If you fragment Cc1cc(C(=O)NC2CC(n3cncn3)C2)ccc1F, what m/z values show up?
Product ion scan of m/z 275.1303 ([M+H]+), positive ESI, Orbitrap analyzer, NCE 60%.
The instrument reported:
137.039,1.00 (C8H6FO+)
109.044,0.35 (C7H6F+)
137.050,0.20
127.055,0.15
83.029,0.03
